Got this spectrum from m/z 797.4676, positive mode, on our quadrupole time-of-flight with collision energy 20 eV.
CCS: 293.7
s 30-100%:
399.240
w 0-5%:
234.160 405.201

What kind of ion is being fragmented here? [2M+H]+. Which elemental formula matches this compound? C22H30N4O3. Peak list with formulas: 399.240 C22H31N4O3+. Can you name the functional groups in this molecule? amide, lactam, benzene ring, pyrazole. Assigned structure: c1nn(C)cc1C1C(CNC(=O)COc2ccccc2C)CC(=O)N1C(C)(C)C.
